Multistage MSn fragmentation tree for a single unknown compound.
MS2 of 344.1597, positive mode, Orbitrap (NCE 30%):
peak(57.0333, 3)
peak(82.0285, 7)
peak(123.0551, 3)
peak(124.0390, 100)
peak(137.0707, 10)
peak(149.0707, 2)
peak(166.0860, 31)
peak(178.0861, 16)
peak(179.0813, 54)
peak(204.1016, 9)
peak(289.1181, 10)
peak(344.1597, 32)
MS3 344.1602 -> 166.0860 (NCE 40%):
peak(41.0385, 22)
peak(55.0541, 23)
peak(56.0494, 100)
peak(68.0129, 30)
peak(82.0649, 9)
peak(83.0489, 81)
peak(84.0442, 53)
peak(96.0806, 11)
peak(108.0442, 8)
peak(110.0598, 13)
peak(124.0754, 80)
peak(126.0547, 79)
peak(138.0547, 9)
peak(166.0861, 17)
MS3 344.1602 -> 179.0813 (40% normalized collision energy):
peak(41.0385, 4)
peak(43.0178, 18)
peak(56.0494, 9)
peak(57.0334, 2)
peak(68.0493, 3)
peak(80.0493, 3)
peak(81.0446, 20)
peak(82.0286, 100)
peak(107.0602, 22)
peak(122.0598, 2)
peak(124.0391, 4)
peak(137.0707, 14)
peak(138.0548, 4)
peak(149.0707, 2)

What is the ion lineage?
C18H22N3O4+ -(C9H10N2O2)-> C9H12NO2+
C18H22N3O4+ -(C9H11NO2)-> C9H11N2O2+
Question: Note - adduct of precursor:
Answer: [M+H]+
Question: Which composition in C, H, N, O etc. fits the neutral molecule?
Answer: C18H21N3O4
Question: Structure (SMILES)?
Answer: Cc1noc(C)c1C(=O)N1CC(Oc2cc(C)n(C3CC3)c(=O)c2)C1
